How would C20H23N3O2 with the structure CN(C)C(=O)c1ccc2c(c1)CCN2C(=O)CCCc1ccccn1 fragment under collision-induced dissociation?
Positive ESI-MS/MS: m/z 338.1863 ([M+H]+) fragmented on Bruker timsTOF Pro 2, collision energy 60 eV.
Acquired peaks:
MZ	Intensity
120.081	100
92.050	29
78.034	5
146.061	5
118.065	5
148.076	3
106.066	3
Collision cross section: 191.0
